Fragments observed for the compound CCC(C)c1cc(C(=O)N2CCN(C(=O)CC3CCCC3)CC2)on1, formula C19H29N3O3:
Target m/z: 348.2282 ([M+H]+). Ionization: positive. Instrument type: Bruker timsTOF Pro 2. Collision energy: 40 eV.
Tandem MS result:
68.0131 (0.14) C3H2NO+
83.0856 (1.00) C6H11+
85.0760 (0.12) C4H9N2+
87.0917 (0.95) C4H11N2+
113.0714 (0.22) C5H9N2O+
124.0759 (0.21) C7H10NO+
139.0505 (0.61) C6H7N2O2+
155.0819 (0.16) C7H11N2O2+
165.0662 (0.12) C8H9N2O2+
182.0928 (0.70) C8H12N3O2+
195.1132 (0.53) C10H15N2O2+
238.1556 (0.92) C12H20N3O2+
Ion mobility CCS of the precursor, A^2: 197.5
